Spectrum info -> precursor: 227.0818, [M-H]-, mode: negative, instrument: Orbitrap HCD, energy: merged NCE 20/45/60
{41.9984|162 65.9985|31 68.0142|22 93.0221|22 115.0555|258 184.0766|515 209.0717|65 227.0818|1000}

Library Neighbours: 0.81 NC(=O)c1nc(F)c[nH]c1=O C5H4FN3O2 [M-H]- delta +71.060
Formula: C13H12N2O2
Diagnostic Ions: 41.9984 = cyanate
Class: Pyridines and derivatives / Pyridinecarboxylic acids and derivatives
Groups: amide; benzene ring; pyridine
Smiles: NC(=O)c1c[nH]c(Cc2ccccc2)cc1=O
Name: Aspernigrin A
Main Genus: Aspergillus
